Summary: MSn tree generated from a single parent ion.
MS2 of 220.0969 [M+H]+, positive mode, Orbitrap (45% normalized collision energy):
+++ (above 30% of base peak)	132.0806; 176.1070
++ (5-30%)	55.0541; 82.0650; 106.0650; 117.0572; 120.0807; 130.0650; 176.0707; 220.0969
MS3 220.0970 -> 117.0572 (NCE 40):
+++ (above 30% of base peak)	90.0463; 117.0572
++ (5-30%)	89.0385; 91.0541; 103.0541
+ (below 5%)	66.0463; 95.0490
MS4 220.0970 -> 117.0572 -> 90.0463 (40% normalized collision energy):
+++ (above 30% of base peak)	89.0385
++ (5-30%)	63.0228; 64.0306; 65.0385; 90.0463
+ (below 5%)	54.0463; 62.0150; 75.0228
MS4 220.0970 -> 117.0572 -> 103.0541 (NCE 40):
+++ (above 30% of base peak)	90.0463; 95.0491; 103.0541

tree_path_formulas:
C12H14NO3+ -(C4H7O3)-> C8H7N+ -(CHN)-> C7H6+
C12H14NO3+ -(C4H7O3)-> C8H7N+ -(N)-> C8H7+
Molecular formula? C12H13NO3
Structure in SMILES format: O=C(O)c1ccc(N2CCCCC2=O)cc1
